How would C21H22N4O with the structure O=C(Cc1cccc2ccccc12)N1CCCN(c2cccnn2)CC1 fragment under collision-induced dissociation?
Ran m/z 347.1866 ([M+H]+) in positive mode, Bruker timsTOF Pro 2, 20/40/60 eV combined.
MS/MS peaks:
347.1871 100 (C21H23N4O+); 141.0705 53 (C11H9+); 179.1297 49 (C9H15N4+); 136.0876 30 (C7H10N3+); 108.0561 12 (C5H6N3+); 122.0722 10 (C6H8N3+); 115.0545 7; 162.1029 5 (C9H12N3+); 134.0716 2 (C7H8N3+)
Collision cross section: 168.8
